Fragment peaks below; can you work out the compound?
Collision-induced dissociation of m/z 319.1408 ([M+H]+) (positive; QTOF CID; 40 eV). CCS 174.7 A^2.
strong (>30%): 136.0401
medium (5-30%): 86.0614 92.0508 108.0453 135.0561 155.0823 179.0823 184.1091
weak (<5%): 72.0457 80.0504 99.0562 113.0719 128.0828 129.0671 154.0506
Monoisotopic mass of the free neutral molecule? 318.1328. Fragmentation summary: 184.1091 C8H14N3O2+, 179.0823 C9H11N2O2+, 136.0401 C7H6NO2+, 135.0561 C7H7N2O+, 86.0614 C4H8NO+. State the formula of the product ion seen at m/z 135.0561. C7H7N2O+. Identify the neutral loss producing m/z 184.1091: C7H5NO2. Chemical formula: C15H18N4O4. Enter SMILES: CCc1nnc(C2CN(C(=O)c3cncc(C)c3O)CCO2)o1.
